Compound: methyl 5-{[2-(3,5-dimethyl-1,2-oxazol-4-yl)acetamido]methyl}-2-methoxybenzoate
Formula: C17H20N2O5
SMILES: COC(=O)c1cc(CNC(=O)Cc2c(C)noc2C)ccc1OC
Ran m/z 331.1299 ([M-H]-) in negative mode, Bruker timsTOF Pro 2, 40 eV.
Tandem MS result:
strong: [69.035; 176.035 [C9H6NO3-]]
medium: [83.050; 92.051 [C6H6N-]; 108.048 [C6H6NO-]; 110.061 [C6H8NO-]; 165.056 [C9H9O3-]; 331.132 [C17H19N2O5-]]
Ion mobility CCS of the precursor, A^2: 183.6
